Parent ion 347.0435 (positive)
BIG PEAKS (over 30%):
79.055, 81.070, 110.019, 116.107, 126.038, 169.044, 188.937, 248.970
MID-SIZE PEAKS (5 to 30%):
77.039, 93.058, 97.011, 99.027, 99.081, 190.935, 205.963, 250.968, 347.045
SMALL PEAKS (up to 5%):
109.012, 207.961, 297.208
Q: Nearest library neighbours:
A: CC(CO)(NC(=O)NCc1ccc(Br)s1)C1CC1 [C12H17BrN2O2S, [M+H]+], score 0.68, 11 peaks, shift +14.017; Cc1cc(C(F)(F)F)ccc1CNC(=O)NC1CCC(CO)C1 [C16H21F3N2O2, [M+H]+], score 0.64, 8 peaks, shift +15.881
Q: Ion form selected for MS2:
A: [M+H]+
Q: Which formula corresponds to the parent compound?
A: C13H19BrN2O2S
Q: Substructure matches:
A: alcohol, urea, thiophene, aryl bromide
Q: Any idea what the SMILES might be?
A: O=C(NCCc1ccc(Br)s1)NC1(CCO)CCC1
Q: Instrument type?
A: Bruker timsTOF Pro 2
Q: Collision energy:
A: stepped 20/40/60 eV
Q: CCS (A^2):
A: 164.9
